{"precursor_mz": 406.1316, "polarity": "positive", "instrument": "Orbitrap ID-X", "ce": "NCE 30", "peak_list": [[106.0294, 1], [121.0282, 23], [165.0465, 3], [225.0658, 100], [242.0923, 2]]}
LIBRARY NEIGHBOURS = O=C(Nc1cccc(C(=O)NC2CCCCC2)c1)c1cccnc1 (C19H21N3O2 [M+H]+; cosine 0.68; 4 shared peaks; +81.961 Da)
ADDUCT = [M+H]+
NEUTRAL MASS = 405.1244
CANDIDATE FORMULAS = C23H20ClN3O2 (-0.2 ppm), C20H24Cl2F3N (+1.3 ppm), C14H26Cl2FN3O5 (+2.4 ppm); 76 CHNOPSFCl formulas within 5 ppm
FORMULA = C23H20ClN3O2
FRAGMENTS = 225.0658 C13H9N2O2+
GROUPS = amide, benzene ring, pyridine, aryl chloride
SMILES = O=C(NCC1(c2ccc(Cl)cc2)CC1)c1ccc(NC(=O)c2ccncc2)cc1
